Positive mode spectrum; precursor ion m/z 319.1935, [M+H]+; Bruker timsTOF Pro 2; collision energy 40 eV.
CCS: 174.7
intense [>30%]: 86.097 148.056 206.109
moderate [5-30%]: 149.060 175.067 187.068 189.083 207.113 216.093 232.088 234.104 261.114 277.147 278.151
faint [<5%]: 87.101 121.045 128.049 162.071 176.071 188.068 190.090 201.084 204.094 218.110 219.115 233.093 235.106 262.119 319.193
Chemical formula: C17H23FN4O. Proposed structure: Cc1nccn1-c1ccc(F)cc1CNC(=O)CN(C)C(C)C.
